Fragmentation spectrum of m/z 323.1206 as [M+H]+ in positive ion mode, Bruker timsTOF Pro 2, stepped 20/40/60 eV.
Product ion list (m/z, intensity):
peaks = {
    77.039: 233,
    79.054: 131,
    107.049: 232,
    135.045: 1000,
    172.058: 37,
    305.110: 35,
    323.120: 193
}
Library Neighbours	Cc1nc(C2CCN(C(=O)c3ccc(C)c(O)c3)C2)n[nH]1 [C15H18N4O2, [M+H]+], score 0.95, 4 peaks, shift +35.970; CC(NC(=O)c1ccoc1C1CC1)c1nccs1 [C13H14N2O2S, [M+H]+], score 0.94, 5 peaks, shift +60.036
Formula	C16H16F2N2O3
Groups	amide, phenol, benzene ring, pyridine
Smiles	Cc1ccc(C(=O)NCc2cccc(OCC(F)F)n2)cc1O
